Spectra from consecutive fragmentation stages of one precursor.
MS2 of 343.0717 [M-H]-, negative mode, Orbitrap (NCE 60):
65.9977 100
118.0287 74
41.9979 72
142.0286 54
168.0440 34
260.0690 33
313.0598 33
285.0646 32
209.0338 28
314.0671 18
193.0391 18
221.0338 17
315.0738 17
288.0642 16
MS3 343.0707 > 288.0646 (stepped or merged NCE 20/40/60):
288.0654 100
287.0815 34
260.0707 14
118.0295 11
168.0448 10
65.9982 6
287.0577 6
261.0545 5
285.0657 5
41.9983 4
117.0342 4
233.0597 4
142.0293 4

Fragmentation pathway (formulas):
C20H11N2O4- -(C2HNO)-> C18H10NO3-
- What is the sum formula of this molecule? C20H12N2O4
- Annotated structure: N#Cc1c(-c2ccc3c(c2)OCO3)c2c([nH]c1=O)-c1ccccc1OC2
